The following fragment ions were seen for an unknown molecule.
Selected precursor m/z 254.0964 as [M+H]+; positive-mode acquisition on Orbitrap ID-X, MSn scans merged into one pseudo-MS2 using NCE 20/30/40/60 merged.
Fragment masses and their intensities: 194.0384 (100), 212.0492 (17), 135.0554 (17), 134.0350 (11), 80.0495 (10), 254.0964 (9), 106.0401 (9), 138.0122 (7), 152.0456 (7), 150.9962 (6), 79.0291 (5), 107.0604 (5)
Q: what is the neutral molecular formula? C11H15N3O2S. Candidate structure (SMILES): CC(C)OCCn1c(=S)[nH]c(=O)c2[nH]ccc21. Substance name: Verdiperstat.
